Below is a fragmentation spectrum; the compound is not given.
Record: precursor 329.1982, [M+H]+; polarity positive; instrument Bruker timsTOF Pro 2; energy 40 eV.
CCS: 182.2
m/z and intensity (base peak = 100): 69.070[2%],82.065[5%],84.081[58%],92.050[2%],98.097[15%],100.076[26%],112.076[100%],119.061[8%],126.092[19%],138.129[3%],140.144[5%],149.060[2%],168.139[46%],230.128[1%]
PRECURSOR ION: C18H25N4O2+
FRAGMENTS: 168.139 C10H18NO+; 126.092 C7H12NO+; 112.076 C6H10NO+; 100.076 C5H10NO+; 84.081 C5H10N+
DIAGNOSTIC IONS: 84.081 = tetrahydropyridinium (piperidine type)
FORMULA: C18H24N4O2
RDBE: 9
SMILES: CC(C)CC(c1nc(Cc2cccnc2)no1)N1CCCCC1=O
